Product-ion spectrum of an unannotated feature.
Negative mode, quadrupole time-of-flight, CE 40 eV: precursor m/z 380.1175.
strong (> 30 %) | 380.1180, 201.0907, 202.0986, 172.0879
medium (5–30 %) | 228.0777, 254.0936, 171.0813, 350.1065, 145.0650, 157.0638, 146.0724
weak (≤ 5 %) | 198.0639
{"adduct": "[M-H]-", "formula": "C21H20ClN3O2", "smiles": "c1cccc(C2CC2C(=O)Nc2ccc3[nH]c(C4CCCO4)nc3c2)c1Cl"}
